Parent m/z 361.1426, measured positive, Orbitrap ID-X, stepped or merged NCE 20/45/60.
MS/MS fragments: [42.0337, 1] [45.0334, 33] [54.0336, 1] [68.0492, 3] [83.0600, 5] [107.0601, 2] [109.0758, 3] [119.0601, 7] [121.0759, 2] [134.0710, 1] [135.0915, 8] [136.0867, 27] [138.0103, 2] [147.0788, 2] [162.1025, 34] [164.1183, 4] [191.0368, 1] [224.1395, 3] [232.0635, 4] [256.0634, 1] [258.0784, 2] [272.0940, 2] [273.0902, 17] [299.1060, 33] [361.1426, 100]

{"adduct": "[M+H]+", "formula": "C18H21ClN4O2", "class": "Azoles / Pyrazoles", "smiles": "c1c(C)nc2c(C)c(-c3ccc(Cl)cc3)nn2c1NCCOCCO"}
